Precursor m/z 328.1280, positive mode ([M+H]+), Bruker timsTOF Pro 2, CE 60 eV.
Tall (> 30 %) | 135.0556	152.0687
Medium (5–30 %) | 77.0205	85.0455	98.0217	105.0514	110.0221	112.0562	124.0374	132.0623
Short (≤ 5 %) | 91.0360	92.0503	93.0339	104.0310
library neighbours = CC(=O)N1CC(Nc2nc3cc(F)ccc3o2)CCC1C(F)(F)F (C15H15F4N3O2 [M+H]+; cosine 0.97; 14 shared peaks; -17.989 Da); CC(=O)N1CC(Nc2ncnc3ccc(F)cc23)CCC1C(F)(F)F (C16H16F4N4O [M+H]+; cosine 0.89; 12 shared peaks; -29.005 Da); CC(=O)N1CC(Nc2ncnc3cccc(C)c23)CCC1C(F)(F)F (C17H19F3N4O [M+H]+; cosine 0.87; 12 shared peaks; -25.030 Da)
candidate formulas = C9H18F5N3O4 (-3.1 ppm), C15H16F3N3O2 (+3.9 ppm), C9H19ClFN7O3 (-4.5 ppm), C9H18FN5O7 (+5.2 ppm), C14H24ClF2NOS (-8.5 ppm); 51 CHNOPSFCl formulas within 10 ppm
formula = C15H16F3N3O2
fragments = 152.0687 C6H9F3N+; 135.0556 C7H7N2O+; 132.0623 C6H8F2N+; 124.0374 C4H5F3N+; 110.0221 C3H3F3N+
smiles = c12ccccc1oc(NC1CCC(C(F)(F)F)N(C(C)=O)C1)n2
